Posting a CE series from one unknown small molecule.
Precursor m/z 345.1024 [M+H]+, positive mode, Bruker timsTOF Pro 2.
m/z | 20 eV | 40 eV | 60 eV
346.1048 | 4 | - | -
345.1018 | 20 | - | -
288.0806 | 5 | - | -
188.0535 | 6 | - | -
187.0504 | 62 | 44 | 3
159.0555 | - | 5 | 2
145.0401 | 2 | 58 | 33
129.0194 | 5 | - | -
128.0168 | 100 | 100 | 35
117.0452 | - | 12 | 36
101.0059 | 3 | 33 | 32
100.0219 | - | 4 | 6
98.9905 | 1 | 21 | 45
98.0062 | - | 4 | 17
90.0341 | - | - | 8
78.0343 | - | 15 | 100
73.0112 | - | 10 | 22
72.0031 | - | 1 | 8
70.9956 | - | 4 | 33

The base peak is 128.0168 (C5H6NOS+) when the collision energy is low and 78.0343 (C5H4N+) when it is high.
Annotate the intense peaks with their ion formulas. 187.0504 C10H7N2O2+; 145.0401 C8H5N2O+; 128.0168 C5H6NOS+; 117.0452 C7H5N2+; 98.9905 C4H3OS+; 98.0062 C4H4NS+; 78.0343 C5H4N+. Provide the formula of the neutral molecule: C16H16N4O3S. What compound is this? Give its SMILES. c1(-c2noc(C)c2C(=O)N(C)Cc2csnc2OC)ccccn1.
